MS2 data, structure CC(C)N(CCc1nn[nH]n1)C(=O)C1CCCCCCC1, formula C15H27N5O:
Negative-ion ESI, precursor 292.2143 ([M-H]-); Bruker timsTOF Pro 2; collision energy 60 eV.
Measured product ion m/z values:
  196.171=100 (C12H22NO-)
  154.123=22 (C9H16NO-)
  154.108=14 (C6H12N5-)
  194.155=13 (C12H20NO-)
  95.037=12 (C3H3N4-)
  163.113=12 (C11H15O-)
  109.079=12
  82.027=9
  180.140=5 (C11H18NO-)
  205.131=4
  94.016=4
